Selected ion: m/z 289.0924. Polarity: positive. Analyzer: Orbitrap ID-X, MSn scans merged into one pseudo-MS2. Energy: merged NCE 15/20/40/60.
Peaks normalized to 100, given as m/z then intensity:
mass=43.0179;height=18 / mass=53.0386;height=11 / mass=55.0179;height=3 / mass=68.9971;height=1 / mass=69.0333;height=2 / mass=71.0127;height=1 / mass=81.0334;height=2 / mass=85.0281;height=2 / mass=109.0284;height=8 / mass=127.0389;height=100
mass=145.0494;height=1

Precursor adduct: [M+H]+. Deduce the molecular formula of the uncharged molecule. C12H16O8. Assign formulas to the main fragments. 127.0389 C6H7O3+, 53.0386 C4H5+, 43.0179 C2H3O+. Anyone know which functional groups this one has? alcohol, glycoside. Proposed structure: Cc1occc(=O)c1OC1OC(CO)C(O)C(O)C1O. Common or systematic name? Dianthoside.
